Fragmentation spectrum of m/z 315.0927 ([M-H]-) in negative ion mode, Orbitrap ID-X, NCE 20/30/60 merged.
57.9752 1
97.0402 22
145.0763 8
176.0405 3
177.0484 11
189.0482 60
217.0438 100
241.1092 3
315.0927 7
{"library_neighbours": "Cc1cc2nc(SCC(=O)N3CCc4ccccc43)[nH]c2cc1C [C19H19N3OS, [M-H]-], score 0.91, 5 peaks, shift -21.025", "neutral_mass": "316.0994", "formula": "C15H16N4O2S", "rdbe": "10", "smiles": "Cc1cc(NC(=O)CSc2nc3cc(C)c(C)cc3[nH]2)no1"}
